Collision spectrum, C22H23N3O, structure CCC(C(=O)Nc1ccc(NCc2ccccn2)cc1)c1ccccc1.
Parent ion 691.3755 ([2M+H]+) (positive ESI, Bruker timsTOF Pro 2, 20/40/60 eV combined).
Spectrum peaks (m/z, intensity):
(108.0688 15)
(200.1182 4)
(210.1039 2)
(346.1922 100)
Ion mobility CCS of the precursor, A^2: 272.7
